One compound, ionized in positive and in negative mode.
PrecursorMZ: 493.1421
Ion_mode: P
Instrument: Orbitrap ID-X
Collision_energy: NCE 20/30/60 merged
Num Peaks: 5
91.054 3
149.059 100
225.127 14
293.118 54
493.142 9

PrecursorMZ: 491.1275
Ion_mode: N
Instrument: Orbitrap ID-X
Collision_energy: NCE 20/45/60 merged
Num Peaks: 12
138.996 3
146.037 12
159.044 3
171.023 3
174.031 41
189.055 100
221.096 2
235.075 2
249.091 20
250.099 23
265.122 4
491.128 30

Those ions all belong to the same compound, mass 492.1348 from 493.1421 as [M+H]+, 492.1348 from 491.1275 as [M-H]-.
What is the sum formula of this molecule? C26H24N2O6S. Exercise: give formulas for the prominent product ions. from the [M-H]- precursor, 146.037 C9H6O2-. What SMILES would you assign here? c1(C)cc(C(O)=C2C(=O)C(=O)N(c3nc(C)c(C(=O)OC)s3)C2c2ccc(C)cc2)ccc1OC.
